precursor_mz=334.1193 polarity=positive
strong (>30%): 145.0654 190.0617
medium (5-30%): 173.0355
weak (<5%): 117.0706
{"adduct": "[M+H]+", "candidate_formulas": "C14H18F3N3OS (-0.7 ppm), C16H16FN3O4 (-1.4 ppm), C19H15N3O3 (+2.0 ppm); 68 CHNOPSFCl formulas within 10 ppm", "formula": "C19H15N3O3", "fragments": "190.0617 C9H8N3O2+; 173.0355 C9H5N2O2+; 145.0654 C10H9O+", "rdbe": "14", "groups": "amide, benzene ring, furan", "smiles": "CC(NC(=O)c1n[nH]c2ccccc2c1=O)c1cc2ccccc2o1", "instrument": "Bruker timsTOF Pro 2", "collision_energy": "20 eV", "ccs": "183.7"}
